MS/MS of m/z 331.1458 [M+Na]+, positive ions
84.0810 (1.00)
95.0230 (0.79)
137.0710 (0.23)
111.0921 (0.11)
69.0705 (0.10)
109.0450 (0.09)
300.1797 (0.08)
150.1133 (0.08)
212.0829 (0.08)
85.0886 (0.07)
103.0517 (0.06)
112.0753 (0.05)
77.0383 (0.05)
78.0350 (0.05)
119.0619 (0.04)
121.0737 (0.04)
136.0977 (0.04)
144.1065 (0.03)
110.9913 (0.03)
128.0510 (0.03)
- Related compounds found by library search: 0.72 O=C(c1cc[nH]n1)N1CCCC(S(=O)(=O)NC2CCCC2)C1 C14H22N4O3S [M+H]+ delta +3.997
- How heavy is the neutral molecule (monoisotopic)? 308.1558
- Formulas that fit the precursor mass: C16H24N2O2S (+2.4 ppm), C21H21FO (-3.5 ppm), C12H24N2O7 (-5.7 ppm), C18H22F2O2 (-7.2 ppm); 26 CHNOPSFCl formulas within 10 ppm
- Top-ranked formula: C16H24N2O2S
- Which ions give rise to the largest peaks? 150.1133 C7H15N2Na+, 137.0710 C7H9N2O+, 111.0921 C6H11N2+, 84.0810 C5H10N+, 69.0705 C5H9+
- Which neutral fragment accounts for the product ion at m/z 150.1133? C9H9O2S
- Proposed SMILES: CNC(=O)C1CCCN(CCOc2ccc(SC)cc2)C1
- Which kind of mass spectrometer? Bruker timsTOF Pro 2
- Collision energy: 60 eV
- Collision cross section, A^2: 183.7
